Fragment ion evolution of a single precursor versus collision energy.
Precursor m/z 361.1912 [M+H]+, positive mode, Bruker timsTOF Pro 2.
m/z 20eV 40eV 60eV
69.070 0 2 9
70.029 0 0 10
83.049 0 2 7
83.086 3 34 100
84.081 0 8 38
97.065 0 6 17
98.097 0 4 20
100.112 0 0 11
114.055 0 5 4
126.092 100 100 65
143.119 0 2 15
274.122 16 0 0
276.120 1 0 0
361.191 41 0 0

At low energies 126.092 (C7H12NO+) dominates the spectrum; 83.086 (C6H11+) does so at high energies.
1. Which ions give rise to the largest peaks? 274.122 C11H20N3O3S+, 143.119 C7H15N2O+, 126.092 C7H12NO+, 100.112 C6H14N+, 98.097 C6H12N+, 97.065 C6H9O+, 84.081 C5H10N+, 83.086 C6H11+
2. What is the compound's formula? C15H28N4O4S
3. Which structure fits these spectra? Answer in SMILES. CC1CCN(C(=O)N2CCN(S(=O)(=O)N3CCOCC3)CC2)CC1
